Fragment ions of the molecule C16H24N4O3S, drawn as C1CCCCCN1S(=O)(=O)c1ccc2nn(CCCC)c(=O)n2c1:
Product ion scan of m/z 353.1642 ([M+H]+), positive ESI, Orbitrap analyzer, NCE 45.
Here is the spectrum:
57.057:0.04 (C3H7N+)
70.065:0.06 (C4H8N+)
93.045:0.03
98.096:1.00 (C6H12N+)
99.104:0.02 (C6H13N+)
136.051:0.20 (C6H6N3O+)
152.045:0.13
190.098:0.03 (C10H12N3O+)
190.134:0.05
200.013:0.04 (C6H6N3O3S+)
208.108:0.16
297.102:0.04 (C12H17N4O3S+)
